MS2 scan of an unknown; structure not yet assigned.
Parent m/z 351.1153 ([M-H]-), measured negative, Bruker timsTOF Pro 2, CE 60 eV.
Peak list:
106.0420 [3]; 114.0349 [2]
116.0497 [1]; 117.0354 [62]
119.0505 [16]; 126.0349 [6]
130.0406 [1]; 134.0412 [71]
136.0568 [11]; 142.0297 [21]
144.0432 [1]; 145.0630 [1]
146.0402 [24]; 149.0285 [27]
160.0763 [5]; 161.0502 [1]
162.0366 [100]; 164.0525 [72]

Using [M-H]-, the arithmetic 351.1153 + 1.0073 gives 352.1226 Da for M.
At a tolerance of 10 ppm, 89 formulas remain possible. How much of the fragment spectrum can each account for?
C20H17FN2O3 +0.7 ppm, 100%
C13H17FN8OS -1.2 ppm, 100%
C17H18F2N2O4 -2.5 ppm, 100%
C15H18ClFN6O +3.2 ppm, 100%
C14H18FN6O2P +3.7 ppm, 100%
Fragments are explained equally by C20H17FN2O3 and C17H18F2N2O4; identified formula C20H17FN2O3 (+0.7 ppm, RDBE 13).
Fragment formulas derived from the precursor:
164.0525 C9H7FNO-, loss of C11H9NO2
162.0366 C9H5FNO-, loss of C11H11NO2
149.0285 C8H4FNO-, loss of C12H12NO2
146.0402 C9H5FN-, loss of C11H11NO3
142.0297 C9H4NO-, loss of C11H12FNO2
134.0412 C8H5FN-, loss of C12H11NO3
119.0505 C8H7O-, loss of C12H9FN2O2
These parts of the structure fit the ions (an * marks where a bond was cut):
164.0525 *C1CC(=O)Nc2cc(F)ccc21
162.0366 *C1CC(=O)Nc2cc(F)ccc21
149.0285 *CC(=O)Nc1cc(F)ccc1*
119.0505 *c1cc2ccccc2o1
Our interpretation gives N-[1-(1-benzofuran-2-yl)ethyl]-7-fluoro-2-oxo-1,2,3,4-tetrahydroquinoline-4-carboxamide (C20H17FN2O3): CC(NC(=O)C1CC(=O)Nc2cc(F)ccc21)c1cc2ccccc2o1
